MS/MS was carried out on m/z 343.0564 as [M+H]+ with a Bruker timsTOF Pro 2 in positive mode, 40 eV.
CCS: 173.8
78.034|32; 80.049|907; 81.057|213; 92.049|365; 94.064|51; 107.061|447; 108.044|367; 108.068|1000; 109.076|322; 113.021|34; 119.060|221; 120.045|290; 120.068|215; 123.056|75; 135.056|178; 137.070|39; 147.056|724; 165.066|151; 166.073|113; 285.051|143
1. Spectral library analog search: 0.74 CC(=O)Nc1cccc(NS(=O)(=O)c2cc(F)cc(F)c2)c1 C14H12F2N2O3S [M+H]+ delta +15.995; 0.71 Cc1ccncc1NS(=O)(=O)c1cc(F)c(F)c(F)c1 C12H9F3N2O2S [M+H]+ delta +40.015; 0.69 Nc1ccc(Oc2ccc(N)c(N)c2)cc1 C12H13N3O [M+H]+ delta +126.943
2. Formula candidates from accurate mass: C8H18Cl2F2N4O2S (-1.3 ppm), C14H12F2N2O4S (+1.6 ppm), C11H19ClF4OS2 (-3.1 ppm), C8H15Cl2F3N4O3 (+5.2 ppm), C20H10N2O2S (+8.3 ppm); 127 CHNOPSFCl formulas within 10 ppm
3. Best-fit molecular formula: C14H12F2N2O4S
4. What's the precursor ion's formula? C14H13F2N2O4S+
5. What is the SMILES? O=C(CO)Nc1cccc(NS(=O)(=O)c2ccc(F)c(F)c2)c1
